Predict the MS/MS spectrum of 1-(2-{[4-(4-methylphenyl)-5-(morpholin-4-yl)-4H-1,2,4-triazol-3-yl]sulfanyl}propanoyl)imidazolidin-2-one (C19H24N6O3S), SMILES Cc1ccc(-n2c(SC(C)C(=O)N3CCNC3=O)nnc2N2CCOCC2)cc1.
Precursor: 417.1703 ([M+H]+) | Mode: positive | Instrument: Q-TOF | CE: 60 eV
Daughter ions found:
[87.0566,100],
[99.0562,38],
[113.0717,12],
[114.0558,57],
[131.0610,15],
[131.0738,9],
[141.0667,26],
[182.0931,11],
[203.1186,15],
[214.1110,9],
[219.0699,11],
[277.1129,42]
